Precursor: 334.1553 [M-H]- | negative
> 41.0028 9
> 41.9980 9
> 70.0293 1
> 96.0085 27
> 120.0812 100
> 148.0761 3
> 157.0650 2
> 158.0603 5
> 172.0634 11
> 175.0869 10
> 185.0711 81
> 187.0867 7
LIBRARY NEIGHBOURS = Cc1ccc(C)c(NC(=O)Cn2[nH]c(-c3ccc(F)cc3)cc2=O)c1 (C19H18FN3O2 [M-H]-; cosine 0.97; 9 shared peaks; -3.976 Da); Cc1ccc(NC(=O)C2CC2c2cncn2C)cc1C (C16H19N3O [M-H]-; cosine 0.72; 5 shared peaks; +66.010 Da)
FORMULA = C20H21N3O2
PRECURSOR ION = C20H20N3O2-
SMILES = Cc1ccc(-c2cc(=O)n(CC(=O)Nc3ccc(C)c(C)c3)[nH]2)cc1
NAME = N-(3,4-DIMETHYLPHENYL)-2-[3-(4-METHYLPHENYL)-5-OXO-2,5-DIHYDRO-1H-PYRAZOL-1-YL]ACETAMIDE
INSTRUMENT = Orbitrap ID-X
COLLISION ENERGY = NCE 60
